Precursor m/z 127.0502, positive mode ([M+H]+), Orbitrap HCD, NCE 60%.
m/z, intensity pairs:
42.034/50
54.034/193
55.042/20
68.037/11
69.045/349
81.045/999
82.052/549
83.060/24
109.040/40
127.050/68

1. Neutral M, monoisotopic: 126.0429
2. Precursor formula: C5H7N2O2+
3. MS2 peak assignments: 109.040 C5H5N2O+, 82.052 C4H6N2+, 81.045 C4H5N2+, 69.045 C3H5N2+
4. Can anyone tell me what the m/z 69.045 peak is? C3H5N2+
5. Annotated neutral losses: H2O (water) to 109.040, CH2O2 (formic acid (or H2O + CO)) to 81.045
6. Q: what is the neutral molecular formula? C5H6N2O2
7. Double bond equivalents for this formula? 4
8. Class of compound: Amino acids, peptides, and analogues
9. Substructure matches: carboxylic acid; imidazole
10. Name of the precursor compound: 1-Imidazoleacetic acid
11. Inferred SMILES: O=C(O)Cn1ccnc1
